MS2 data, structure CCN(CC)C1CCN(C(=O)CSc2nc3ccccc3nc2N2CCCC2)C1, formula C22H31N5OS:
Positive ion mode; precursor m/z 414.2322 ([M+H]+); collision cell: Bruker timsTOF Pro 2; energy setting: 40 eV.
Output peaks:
strong:
230.0751 [C12H12N3S+], 244.0910 [C13H14N3S+], 272.0859 [C14H14N3OS+]
medium:
115.1236 [C6H15N2+], 143.1549 [C8H19N2+], 196.0881 [C12H10N3+], 203.0281 [C10H7N2OS+], 210.1028
weak:
189.0357, 202.0443 [C10H8N3S+], 211.1109
CCS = 207.6
